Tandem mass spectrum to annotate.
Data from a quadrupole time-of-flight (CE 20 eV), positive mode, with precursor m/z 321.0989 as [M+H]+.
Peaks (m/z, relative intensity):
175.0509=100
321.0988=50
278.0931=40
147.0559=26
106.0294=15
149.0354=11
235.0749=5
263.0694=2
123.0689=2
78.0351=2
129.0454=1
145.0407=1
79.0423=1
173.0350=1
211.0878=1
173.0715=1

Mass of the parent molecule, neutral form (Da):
320.0909
What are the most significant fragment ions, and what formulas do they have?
175.0509 C9H7N2O2+, 147.0559 C8H7N2O+
Formula:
C17H12N4O3
Rings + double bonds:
14
2D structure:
c1ccc(-c2cc(-c3nc(-c4ccc(OC)cc4)no3)no2)cn1
